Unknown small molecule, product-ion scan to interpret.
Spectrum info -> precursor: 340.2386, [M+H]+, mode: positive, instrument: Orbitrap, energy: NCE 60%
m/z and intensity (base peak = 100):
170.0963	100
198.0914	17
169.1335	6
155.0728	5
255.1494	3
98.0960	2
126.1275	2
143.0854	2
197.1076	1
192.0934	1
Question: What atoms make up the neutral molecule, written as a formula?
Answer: C21H29N3O
Question: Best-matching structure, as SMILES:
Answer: Cc1ccc(-n2cccc2CC(=O)NCCCN2CCCCC2)cc1
Question: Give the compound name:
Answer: 2-[1-(4-METHYLPHENYL)-1H-PYRROL-2-YL]-N-[3-(PIPERIDIN-1-YL)PROPYL]ACETAMIDE
